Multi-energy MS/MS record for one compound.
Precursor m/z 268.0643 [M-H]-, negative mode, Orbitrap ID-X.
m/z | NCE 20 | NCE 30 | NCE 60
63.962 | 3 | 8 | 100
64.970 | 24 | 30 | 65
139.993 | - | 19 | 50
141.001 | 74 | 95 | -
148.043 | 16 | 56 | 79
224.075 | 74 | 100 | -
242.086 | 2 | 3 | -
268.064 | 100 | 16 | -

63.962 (O2S-) becomes the base peak at high energy, while 268.064 (C12H14NO4S-) holds that role at low energy.
{"fragments": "224.075 C11H14NO2S-; 148.043 C5H10NO2S-; 141.001 C6H5O2S-; 139.993 C6H4O2S-; 64.970 HO2S-; 63.962 O2S-", "formula": "C12H15NO4S", "smiles": "O=C(O)c1ccc(S(=O)(=O)N2CCCCC2)cc1"}
